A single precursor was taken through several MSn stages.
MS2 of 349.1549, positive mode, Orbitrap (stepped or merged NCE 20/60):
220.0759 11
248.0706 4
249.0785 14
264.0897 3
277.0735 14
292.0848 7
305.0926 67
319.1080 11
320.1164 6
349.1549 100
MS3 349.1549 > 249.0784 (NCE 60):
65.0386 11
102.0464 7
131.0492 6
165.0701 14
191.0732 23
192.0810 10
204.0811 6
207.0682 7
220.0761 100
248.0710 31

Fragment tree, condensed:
C21H21N2O3+ -(C5H10NO)-> C16H11NO2+
Which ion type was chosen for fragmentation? [M+H]+
Based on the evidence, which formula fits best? C21H20N2O3
Structure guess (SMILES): CCN(CC)c1cc2oc(=O)c(-c3nc4ccccc4o3)cc2cc1C
Structure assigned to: EMI56
